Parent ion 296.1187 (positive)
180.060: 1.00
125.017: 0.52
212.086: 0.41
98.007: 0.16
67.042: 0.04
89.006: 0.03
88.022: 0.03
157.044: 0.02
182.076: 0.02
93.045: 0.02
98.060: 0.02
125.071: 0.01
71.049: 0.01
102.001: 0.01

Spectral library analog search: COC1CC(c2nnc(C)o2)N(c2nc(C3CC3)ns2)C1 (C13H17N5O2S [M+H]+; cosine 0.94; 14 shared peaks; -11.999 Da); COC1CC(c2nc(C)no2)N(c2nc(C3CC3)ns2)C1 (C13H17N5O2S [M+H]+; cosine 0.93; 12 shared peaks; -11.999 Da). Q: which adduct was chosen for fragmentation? [M+H]+. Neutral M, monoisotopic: 295.1103. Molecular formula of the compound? C12H17N5O2S. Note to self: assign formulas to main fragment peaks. 212.086 C9H14N3OS+; 180.060 C8H10N3S+; 125.017 C5H5N2S+; 98.007 C4H4NS+; 67.042 C4H5N+. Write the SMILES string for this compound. CCc1nsc(N2CC(OC)CC2c2nnc(C)o2)n1. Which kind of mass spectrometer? Bruker timsTOF Pro 2. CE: 40 eV. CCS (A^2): 164.7.
